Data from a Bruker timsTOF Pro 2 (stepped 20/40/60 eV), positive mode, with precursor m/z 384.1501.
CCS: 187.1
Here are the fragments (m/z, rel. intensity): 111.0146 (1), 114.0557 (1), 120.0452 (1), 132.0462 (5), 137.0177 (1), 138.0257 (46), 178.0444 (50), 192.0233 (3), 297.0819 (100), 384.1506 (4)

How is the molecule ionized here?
[M+H]+
Write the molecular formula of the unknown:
C19H21N5O2S
In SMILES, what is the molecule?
c1sc(CNc2ccc(C(=O)N3CCOCC3)cc2)nc1-c1cnn(C)c1
